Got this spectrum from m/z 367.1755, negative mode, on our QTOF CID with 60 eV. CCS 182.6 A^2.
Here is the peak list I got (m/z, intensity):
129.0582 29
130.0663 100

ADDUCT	[M-H]-
CANDIDATE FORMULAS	C18H23F3N4O (+1.0 ppm), C15H27F3N4OS (-8.1 ppm), C17H31Cl2FN2O (+8.2 ppm), C17H25FN4O4 (-8.7 ppm); 58 CHNOPSFCl formulas within 10 ppm
FORMULA	C18H23F3N4O
SMILES	CC1CN(C(=O)NCCc2cc3ccccc3[nH]2)CCN1CC(F)(F)F
NAME	N-[2-(1H-indol-2-yl)ethyl]-3-methyl-4-(2,2,2-trifluoroethyl)piperazine-1-carboxamide
